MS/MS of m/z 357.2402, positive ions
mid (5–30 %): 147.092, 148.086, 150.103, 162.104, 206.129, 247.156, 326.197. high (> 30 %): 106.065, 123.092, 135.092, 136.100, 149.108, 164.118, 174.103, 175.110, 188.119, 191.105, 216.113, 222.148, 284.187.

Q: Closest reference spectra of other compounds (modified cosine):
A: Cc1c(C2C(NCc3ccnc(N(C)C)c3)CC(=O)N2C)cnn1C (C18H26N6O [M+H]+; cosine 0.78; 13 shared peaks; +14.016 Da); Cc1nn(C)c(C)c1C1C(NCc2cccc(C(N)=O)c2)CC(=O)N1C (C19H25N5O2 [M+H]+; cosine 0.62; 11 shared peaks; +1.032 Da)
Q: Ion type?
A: [M+H]+
Q: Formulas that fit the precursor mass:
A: C19H28N6O (+1.3 ppm), C13H30F2N6O3 (-5.1 ppm), C23H32O3 (-6.2 ppm), C12H33N6O4P (+8.0 ppm); 28 CHNOPSFCl formulas within 10 ppm
Q: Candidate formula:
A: C19H28N6O
Q: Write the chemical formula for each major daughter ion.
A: 284.187 C16H22N5+, 188.119 C11H14N3+, 136.100 C8H12N2+, 135.092 C8H11N2+, 123.092 C7H11N2+
Q: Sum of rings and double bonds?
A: 9
Q: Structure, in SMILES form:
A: Cc1nn(C)c(C)c1C1C(NCc2ccnc(N(C)C)c2)CC(=O)N1C
Q: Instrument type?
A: Bruker timsTOF Pro 2
Q: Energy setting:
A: 40 eV
Q: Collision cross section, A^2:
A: 189.8
